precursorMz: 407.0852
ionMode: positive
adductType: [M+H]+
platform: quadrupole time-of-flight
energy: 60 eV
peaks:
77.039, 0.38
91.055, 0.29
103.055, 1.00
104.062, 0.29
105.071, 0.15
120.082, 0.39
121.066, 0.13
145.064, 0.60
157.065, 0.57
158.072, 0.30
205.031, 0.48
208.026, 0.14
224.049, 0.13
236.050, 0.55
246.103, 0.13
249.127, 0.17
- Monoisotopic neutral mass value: 406.0769
- Elemental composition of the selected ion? C17H19N4O4S2+
- Note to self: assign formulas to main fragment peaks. 236.050 C10H10N3O2S+, 120.082 C8H10N+, 103.055 C8H7+
- What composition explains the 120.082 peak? C8H10N+
- Mass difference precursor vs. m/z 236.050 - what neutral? C7H9NO2S
- Diagnostic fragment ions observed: 91.055 = benzyl/tropylium; 77.039 = phenyl
- What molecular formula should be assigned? C17H18N4O4S2
- How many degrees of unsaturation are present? 11
- Annotated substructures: aniline nitrogen; sulfonamide; benzene ring; pyrimidine
- Assigned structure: CS(=O)(=O)c1ccc2ncnc(NCCc3ccc(S(N)(=O)=O)cc3)c2c1
